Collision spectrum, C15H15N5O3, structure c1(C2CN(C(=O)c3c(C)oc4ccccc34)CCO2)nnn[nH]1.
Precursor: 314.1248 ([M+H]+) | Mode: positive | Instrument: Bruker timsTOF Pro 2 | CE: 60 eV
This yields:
productMz = [159.045, 103.055, 77.039, 131.050, 102.047]
int = [999, 779, 215, 179, 22]
label = ["C10H7O2+", "C8H7+", "C6H5+", "C9H7O+", "C8H6+"]
CCS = 168.5
